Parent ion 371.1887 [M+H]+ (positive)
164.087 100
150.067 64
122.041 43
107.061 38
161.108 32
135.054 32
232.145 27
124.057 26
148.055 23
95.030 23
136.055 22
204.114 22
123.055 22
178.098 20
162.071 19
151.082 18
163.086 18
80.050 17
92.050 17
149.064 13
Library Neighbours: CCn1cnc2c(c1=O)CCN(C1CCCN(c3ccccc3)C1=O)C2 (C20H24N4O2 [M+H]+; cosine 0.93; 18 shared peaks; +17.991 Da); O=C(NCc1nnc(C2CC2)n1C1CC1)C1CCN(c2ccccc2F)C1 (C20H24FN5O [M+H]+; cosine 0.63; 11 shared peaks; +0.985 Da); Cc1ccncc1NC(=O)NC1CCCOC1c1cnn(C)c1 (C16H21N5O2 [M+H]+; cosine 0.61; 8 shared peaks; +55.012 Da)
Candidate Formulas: C10H24F2N10OS (-2.5 ppm), C20H23FN4O2 (+2.5 ppm), C12H27FN6O4S (+4.2 ppm), C20H28F2O2S (+9.8 ppm); 65 CHNOPSFCl formulas within 10 ppm
Formula: C20H23FN4O2
Fragments: 164.087 C10H11FN+; 150.067 C7H8N3O+; 122.041 C7H5FN+
Smiles: CCn1cnc2c(c1=O)CCN(C1CCCN(c3cccc(F)c3)C1=O)C2
Instrument: Bruker timsTOF Pro 2
Collision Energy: 60 eV
Ccs: 192.6
